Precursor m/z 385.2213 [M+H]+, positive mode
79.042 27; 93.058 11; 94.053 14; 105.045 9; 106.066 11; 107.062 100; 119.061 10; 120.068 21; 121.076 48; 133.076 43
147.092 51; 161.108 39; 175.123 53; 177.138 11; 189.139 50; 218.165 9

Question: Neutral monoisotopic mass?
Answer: 384.2137
Question: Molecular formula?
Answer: C19H27F3N4O
Question: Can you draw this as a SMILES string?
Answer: CN(CCC1CCN(c2ccncc2)CC1)C1CCN(CC(F)(F)F)C1=O
Question: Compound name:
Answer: 3-[methyl({2-[1-(pyridin-4-yl)piperidin-4-yl]ethyl})amino]-1-(2,2,2-trifluoroethyl)pyrrolidin-2-one
Question: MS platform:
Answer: Bruker timsTOF Pro 2
Question: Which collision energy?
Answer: 60 eV
Question: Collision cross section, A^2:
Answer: 184.8
